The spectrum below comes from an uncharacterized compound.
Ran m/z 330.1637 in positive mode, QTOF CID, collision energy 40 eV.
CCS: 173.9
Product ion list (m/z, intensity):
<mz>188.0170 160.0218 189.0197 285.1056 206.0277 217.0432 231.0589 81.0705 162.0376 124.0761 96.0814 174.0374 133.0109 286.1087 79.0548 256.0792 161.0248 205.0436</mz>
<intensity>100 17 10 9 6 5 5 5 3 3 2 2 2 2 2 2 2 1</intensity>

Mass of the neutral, [M+H]+ basis: 330.1637 - 1.0073 = 329.1564 Da
Accurate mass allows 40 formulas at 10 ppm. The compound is C18H23N3OS (+0.7 ppm, 9 rings plus double bonds).
Annotated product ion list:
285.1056 C16H17N2OS+, loss of dimethylamine or ethylamine (C2H7N)
231.0589 C12H11N2OS+, loss of C6H13N
217.0432 C11H9N2OS+, loss of C7H15N
188.0170 C10H6NOS+, loss of C8H18N2
160.0218 C9H6NS+, loss of C9H18N2O
Hence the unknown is CN(C)C1CCCN(C(=O)c2nc(-c3ccccc3)cs2)CC1, corresponding to C18H23N3OS.
